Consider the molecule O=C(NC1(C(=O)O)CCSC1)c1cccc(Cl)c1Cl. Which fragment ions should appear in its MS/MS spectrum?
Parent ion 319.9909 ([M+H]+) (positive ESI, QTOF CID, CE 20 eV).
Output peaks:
abundant, over 30% | 172.9560 [C7H3Cl2O+]
less abundant, 5 to 30% | 102.0375 [C4H8NS+]; 273.9857 [C11H10Cl2NOS+]
low abundance, up to 5% | 319.9909 [C12H12Cl2NO3S+]
